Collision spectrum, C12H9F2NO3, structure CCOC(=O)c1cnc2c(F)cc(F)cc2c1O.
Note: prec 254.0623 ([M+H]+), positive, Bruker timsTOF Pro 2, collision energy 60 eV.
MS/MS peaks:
Intense, 30-100% at m/z 125.0205; 152.0315.
Moderate, 5-30% at m/z 132.0252; 144.0251; 164.0314; 180.0262.
Faint, 0-5% at m/z 75.0053; 101.0207; 105.0144; 124.0190; 160.0205.
